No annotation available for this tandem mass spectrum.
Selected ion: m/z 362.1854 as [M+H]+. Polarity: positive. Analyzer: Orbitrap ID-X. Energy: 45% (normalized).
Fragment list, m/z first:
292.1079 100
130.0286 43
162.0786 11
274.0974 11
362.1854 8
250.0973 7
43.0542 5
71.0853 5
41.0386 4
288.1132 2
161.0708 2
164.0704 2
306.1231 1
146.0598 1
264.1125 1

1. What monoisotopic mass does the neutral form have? 361.1790
2. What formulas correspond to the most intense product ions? 292.1079 C17H14N3O2+, 162.0786 C9H10N2O+, 130.0286 C8H4NO+
3. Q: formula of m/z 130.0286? C8H4NO+
4. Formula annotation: C22H23N3O2
5. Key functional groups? amide, lactam, nitrile, benzene ring
6. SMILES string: CC(C)CCN1C(=O)CCc2cc(NC(=O)c3ccc(C#N)cc3)ccc21
